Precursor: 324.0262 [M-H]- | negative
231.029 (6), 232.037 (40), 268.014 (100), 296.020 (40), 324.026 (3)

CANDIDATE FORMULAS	C18H12ClNOS (+2.0 ppm), C13H7ClF3N5 (-2.2 ppm), C11H11F3NO5P (+2.4 ppm); 45 CHNOPSFCl formulas within 5 ppm
FORMULA	C13H7ClF3N5
GROUPS	benzene ring; pyridine; trifluoromethyl; aryl chloride
SMILES	FC(F)(F)c1cc(-c2cncc(-c3nn[nH]n3)c2)ccc1Cl
INSTRUMENT	Orbitrap ID-X
COLLISION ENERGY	NCE 30
